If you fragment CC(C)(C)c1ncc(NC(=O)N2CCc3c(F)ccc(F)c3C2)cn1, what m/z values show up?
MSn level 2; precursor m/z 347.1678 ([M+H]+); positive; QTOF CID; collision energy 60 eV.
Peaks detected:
95.025: 53, 122.036: 364 [C5H4N3O+], 134.035: 46 [C6H4N3O+], 135.045: 266 [C6H5N3O+], 137.071: 117, 148.051: 669 [C7H6N3O+], 151.087: 46, 162.067: 410 [C8H8N3O+], 163.074: 1000 [C8H9N3O+], 178.046: 25 [C10H6F2N+], 178.098: 898 [C9H12N3O+].
CCS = 188.6
